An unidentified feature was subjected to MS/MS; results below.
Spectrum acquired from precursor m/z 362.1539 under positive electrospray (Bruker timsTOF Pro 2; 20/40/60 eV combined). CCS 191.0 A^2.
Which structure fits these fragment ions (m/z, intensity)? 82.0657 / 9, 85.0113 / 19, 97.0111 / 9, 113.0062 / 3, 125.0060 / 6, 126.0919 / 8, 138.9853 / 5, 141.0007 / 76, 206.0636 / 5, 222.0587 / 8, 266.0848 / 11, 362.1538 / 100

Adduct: [M+H]+
Neutral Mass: 361.1460
Precursor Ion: C18H24N3O3S+
Fragments: 222.0587 C11H12NO2S+, 141.0007 C6H5O2S+, 97.0111 C5H5S+, 85.0113 C4H5S+, 82.0657 C5H8N+
Formula: C18H23N3O3S
Rdbe: 9
Groups: carboxylic acid, tertiary amine, piperidine, thiophene
Smiles: O=C(O)c1sccc1CN1CCC(Cc2nc(C3CCC3)no2)CC1
